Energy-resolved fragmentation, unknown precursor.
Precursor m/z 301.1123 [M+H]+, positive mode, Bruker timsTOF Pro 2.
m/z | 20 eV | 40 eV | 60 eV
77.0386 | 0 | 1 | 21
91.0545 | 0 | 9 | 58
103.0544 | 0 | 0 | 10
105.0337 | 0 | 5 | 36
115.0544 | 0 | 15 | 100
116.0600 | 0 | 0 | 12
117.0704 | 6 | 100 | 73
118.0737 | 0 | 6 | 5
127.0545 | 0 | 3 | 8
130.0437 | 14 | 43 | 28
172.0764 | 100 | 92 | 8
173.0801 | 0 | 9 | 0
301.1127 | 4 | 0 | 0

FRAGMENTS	172.0764 C11H10NO+; 130.0437 C4H8N3S+; 77.0386 C6H5+
FORMULA	C15H16N4OS
NAME	3-ethyl-5-{[1-(5-phenyl-1,3-oxazol-2-yl)ethyl]sulfanyl}-4H-1,2,4-triazole
SMILES	CCc1nnc(SC(C)c2ncc(-c3ccccc3)o2)[nH]1
